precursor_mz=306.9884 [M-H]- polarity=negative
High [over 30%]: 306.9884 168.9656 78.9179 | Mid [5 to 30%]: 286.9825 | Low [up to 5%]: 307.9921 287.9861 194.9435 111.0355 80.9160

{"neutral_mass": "307.9961", "formula": "C13H10BrFN2O", "precursor_ion": "C13H9BrFN2O-", "fragments": "286.9825 C13H8BrN2O-; 168.9656 C7H6Br-; 111.0355 C5H4FN2-; 78.9179 Br-", "diagnostic_ions": "78.9179 = bromide", "smiles": "O=C(Cc1cccc(Br)c1)Nc1ccncc1F", "instrument": "Bruker timsTOF Pro 2", "collision_energy": "stepped 20/40/60 eV", "ccs": "161.5"}
